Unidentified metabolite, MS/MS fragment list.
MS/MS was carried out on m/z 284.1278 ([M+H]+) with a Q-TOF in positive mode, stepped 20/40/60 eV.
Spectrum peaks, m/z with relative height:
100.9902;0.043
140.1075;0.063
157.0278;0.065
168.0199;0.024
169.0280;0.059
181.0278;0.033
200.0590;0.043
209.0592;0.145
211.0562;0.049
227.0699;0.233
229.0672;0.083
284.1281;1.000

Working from [M+H]+: M = 284.1278 - 1.0073 = 283.1205 Da.
Mass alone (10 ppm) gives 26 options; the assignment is C12H18ClN5O, error +1.9 ppm, RDBE 6.
Explained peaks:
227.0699 C9H12ClN4O+, loss of C3H7N
209.0592 C9H10ClN4+, loss of C3H9NO
181.0278 C7H6ClN4+, loss of C5H13NO
169.0280 C6H6ClN4+, loss of C6H13NO
157.0278 C5H6ClN4+, loss of C7H13NO
140.1075 C8H14NO+, loss of C4H5ClN4
Which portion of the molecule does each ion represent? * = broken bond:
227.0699 *OC1CCN(c2ncnc(N)c2Cl)CC1*
209.0592 *C1CCN(c2ncnc(N)c2Cl)CC1*
181.0278 *CCN(C*)c1ncnc(N)c1Cl
140.1075 *CCC1OCCN(C)C1C*
Note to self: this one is CN1CCOC2CCN(c3ncnc(N)c3Cl)CC21, C12H18ClN5O.
